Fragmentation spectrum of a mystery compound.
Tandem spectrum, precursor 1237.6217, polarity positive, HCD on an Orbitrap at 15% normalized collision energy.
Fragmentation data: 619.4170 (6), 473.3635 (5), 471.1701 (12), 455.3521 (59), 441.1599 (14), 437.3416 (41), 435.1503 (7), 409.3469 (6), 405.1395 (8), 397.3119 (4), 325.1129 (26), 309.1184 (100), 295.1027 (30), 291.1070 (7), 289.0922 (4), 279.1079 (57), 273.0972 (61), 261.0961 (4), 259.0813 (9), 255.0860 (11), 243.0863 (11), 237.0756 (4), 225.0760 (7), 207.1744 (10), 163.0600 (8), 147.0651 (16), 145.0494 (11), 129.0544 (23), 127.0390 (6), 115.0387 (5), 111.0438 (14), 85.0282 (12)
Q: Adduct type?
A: [M+H]+
Q: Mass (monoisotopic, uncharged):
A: 1236.6139
Q: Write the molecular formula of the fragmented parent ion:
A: C59H97O27+
Q: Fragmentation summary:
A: 325.1129 C12H21O10+; 309.1184 C12H21O9+; 295.1027 C11H19O9+; 279.1079 C11H19O8+; 273.0972 C12H17O7+
Q: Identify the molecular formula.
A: C59H96O27
Q: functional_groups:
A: ester; alcohol; glycoside
Q: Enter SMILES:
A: CC1OC(OC2C(OC3CCC4(C)C(CCC5(C)C4CC=C4C6CC(C)(C)CCC6(C(=O)OC6OC(COC7OC(CO)C(O)C(O)C7O)C(O)C(O)C6O)CCC45C)C3(C)CO)OCC(O)C2O)C(O)C(OC2OC(CO)C(O)C(O)C2O)C1O
Q: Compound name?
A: Macranthoidin A
